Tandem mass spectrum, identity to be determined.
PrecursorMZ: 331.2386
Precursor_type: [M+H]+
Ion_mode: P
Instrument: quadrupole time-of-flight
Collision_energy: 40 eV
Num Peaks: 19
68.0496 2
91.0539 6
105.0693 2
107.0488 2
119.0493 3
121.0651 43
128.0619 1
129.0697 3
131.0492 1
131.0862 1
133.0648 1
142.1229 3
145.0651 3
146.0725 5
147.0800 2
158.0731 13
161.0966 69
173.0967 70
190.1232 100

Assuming [M+H]+, subtracting the adduct gives 331.2386 - 1.0073 = 330.2313 Da for the neutral.
Tolerance 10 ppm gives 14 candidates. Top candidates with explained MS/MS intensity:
C20H30N2O2 +1.8 ppm, 100%
C15H31ClN6 +4.4 ppm, 92%
C13H27FN8O +6.5 ppm, 23%
Highest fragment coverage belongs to C20H30N2O2, which deviates by +1.8 ppm and has RDBE 7.
Major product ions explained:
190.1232 C12H16NO+, loss of C8H15NO
173.0967 C12H13O+, loss of C8H18N2O
161.0966 C11H13O+, loss of C9H18N2O
158.0731 C11H10O+, loss of C9H21N2O
146.0725 C10H10O+, loss of C10H21N2O
121.0651 C8H9O+, loss of C12H22N2O
91.0539 C7H7+, loss of C13H24N2O2; benzyl/tropylium
Fragment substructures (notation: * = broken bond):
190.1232 *CN1CCCC1c1cccc(OC)c1
161.0966 *CCCC(*)c1cccc(OC)c1
146.0725 *CCC(*)c1cccc(OC)c1
121.0651 *C(*)c1cccc(OC)c1
The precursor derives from N-cyclohexyl-3-[2-(3-methoxyphenyl)pyrrolidin-1-yl]propanamide (C20H30N2O2), SMILES COc1cccc(C2CCCN2CCC(=O)NC2CCCCC2)c1.
